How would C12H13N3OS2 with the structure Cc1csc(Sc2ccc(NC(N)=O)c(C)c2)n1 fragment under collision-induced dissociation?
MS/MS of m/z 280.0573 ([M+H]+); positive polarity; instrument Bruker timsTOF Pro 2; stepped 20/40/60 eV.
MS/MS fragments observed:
s (> 30 %) | 86.006 [C3H4NS+],106.065 [C7H8N+],107.073 [C7H9N+],129.978 [C4H4NS2+],263.031 [C12H11N2OS2+],280.058 [C12H14N3OS2+]
m (5–30 %) | 77.038 [C6H5+],104.050 [C7H6N+],138.038 [C7H8NS+],150.079 [C8H10N2O+],151.087 [C8H11N2O+],237.052 [C11H13N2S2+]
w (≤ 5 %) | 94.065,235.036 [C11H11N2S2+]
CCS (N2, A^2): 162.9
